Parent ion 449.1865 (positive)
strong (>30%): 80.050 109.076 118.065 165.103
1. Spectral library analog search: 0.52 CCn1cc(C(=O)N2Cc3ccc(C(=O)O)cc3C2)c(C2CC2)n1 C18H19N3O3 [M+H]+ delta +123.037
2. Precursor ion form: [M+H]+
3. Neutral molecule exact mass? 448.1780
4. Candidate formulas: C18H29FN4O6S (+0.1 ppm), C21H28N4O5S (+2.6 ppm), C17H33FO10S (+3.1 ppm); 105 CHNOPSFCl formulas within 5 ppm
5. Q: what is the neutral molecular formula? C21H28N4O5S
6. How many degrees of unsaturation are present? 10
7. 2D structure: CCOC(=O)CNC(=O)NC1CCN(C2=NS(=O)(=O)C(c3ccc(C)cc3)=C2C)CC1
8. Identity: ETHYL N-({1-[4-METHYL-5-(4-METHYLPHENYL)-1,1-DIOXIDO-3-ISOTHIAZOLYL]-4-PIPERIDINYL}CARBAMOYL)GLYCINATE
9. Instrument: Orbitrap ID-X
10. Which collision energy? NCE 60
